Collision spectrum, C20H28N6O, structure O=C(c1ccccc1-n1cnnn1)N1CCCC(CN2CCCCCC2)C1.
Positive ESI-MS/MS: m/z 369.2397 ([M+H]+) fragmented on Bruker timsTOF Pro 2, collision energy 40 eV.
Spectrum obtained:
30-100%: m/z 112.113 145.041
5-30%: m/z 98.097 117.045 188.083 197.202 242.130
0-5%: m/z 90.034
